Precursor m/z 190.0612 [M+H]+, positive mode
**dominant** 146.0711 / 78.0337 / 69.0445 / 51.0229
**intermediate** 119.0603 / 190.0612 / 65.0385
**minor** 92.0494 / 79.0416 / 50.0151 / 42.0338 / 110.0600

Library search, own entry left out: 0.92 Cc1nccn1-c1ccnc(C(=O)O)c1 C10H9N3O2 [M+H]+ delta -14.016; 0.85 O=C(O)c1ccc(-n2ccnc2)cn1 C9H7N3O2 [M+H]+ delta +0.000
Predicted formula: C9H7N3O2
Fragment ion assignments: 146.0711 C8H8N3+; 79.0416 C5H5N+; 78.0337 C5H4N+; 69.0445 C3H5N2+
Can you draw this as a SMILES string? O=C(O)c1cc(-n2ccnc2)ccn1
MS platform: Orbitrap ID-X, MSn scans merged into one pseudo-MS2
Which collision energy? NCE 15/20/40/60 merged
